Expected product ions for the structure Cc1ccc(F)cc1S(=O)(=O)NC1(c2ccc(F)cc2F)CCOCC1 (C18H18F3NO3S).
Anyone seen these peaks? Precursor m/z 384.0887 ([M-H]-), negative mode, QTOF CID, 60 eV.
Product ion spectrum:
DOMINANT (>30%): m/z 93.014, 123.061
INTERMEDIATE (5-30%): m/z 113.020, 109.045, 73.008
MINOR (<5%): m/z 154.997, 173.007, 108.037
